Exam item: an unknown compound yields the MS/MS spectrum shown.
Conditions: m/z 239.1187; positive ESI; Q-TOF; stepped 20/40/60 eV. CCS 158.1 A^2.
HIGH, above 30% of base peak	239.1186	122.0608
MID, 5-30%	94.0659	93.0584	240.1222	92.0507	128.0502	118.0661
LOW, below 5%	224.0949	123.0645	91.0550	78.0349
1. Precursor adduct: [M+H]+
2. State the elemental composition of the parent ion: C15H15N2O+
3. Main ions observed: 122.0608 C7H8NO+; 94.0659 C6H8N+; 93.0584 C6H7N+
4. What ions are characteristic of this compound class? 91.0550 = benzyl/tropylium
5. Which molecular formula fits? C15H14N2O
6. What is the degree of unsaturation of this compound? 10
7. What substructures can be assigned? amide, benzene ring, pyridine
8. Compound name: 1-(6-methylpyridine-3-carbonyl)-2,3-dihydro-1H-indole
9. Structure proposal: Cc1ccc(C(=O)N2CCc3ccccc32)cn1
